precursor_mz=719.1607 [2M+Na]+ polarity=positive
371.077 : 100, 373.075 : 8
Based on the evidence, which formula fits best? C13H15F3N4O2S. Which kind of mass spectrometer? Bruker timsTOF Pro 2. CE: 60 eV. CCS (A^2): 266.8.
